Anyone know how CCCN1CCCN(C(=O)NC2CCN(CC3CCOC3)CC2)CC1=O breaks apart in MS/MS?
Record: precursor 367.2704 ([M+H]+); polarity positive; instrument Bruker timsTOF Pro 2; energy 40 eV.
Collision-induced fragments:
70.0654(3.3) C4H8N+
72.0807(4.9) C4H10N+
86.0964(6.5) C5H12N+
98.0966(68.9) C6H12N+
125.0716(3.0) C6H9N2O+
129.1395(4.8) C7H17N2+
139.0870(20.0) C7H11N2O+
155.1186(9.9) C8H15N2O+
157.1338(4.9) C8H17N2O+
168.1385(6.2) C10H18NO+
211.1445(100.0) C11H19N2O2+
266.1857(3.0) C14H24N3O2+
367.2711(9.8) C19H35N4O3+
Ion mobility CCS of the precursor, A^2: 189.9
